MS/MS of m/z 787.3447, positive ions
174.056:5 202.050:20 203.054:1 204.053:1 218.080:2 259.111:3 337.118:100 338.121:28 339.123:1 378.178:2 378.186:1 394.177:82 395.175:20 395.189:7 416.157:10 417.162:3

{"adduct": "[2M+H]+", "formula": "C22H23N3O4", "fragments": "394.177 C22H24N3O4+, 337.118 C19H17N2O4+, 202.050 C11H8NO3+", "smiles": "COc1cccc(N2CC(C(=O)Nc3ccc(C(=O)NC4CC4)cc3)CC2=O)c1", "instrument": "Bruker timsTOF Pro 2", "collision_energy": "20/40/60 eV combined", "ccs": "268.1"}
